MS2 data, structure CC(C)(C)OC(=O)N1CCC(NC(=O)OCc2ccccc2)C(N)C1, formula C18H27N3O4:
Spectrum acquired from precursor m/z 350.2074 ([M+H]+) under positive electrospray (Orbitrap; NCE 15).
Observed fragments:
Masse 350.2077 Int. 7
Masse 294.1454 Int. 100
Masse 250.1554 Int. 18
Masse 91.0542 Int. 14
